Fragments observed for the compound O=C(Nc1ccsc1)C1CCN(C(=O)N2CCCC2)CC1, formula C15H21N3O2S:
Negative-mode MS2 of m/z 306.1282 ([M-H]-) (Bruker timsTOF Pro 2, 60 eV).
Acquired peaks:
m/z 98.0079 intensiteit 999
m/z 96.9992 intensiteit 586
m/z 123.9852 intensiteit 85
m/z 108.0447 intensiteit 38
m/z 80.0503 intensiteit 28
Collision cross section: 181.2
